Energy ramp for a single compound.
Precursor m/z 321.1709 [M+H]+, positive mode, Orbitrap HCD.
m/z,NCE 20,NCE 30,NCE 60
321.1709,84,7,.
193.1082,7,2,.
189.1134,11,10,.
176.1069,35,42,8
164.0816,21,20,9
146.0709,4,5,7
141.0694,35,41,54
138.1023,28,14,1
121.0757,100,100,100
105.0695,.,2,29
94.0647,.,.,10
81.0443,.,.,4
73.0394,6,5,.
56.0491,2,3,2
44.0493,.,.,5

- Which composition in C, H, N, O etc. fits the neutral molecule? C19H20N4O
- Translate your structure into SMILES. O=C(NCc1cccc2ccccc12)NC1CCn2nccc2C1
